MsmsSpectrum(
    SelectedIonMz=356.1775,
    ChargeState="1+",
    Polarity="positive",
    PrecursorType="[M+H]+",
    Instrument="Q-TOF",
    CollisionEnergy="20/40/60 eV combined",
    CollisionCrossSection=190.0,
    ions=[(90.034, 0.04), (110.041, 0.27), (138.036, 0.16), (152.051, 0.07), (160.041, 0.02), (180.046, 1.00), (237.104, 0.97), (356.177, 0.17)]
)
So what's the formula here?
C20H22FN3O2
What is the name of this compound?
N-[2-(2,3-dihydro-1H-indol-1-yl)propyl]-3-acetamido-4-fluorobenzamide
Identify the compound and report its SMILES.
CC(=O)Nc1cc(C(=O)NCC(C)N2CCc3ccccc32)ccc1F
